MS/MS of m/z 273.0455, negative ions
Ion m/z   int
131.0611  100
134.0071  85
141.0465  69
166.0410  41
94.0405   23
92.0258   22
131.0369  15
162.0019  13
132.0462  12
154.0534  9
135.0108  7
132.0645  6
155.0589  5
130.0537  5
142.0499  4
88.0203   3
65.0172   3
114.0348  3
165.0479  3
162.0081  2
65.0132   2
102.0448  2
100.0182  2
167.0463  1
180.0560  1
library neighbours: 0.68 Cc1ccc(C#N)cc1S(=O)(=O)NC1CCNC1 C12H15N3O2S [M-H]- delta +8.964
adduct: [M-H]-
formula: C12H10N4O2S
fragments: 134.0071 C7H4NS-; 94.0405 C4H4N3-; 92.0258 C4H2N3-
groups: nitrile, sulfonamide, benzene ring
smiles: Cc1cc(C#N)ccc1S(=O)(=O)Nc1cnccn1
instrument: Bruker timsTOF Pro 2
collision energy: 60 eV
ccs: 155.8
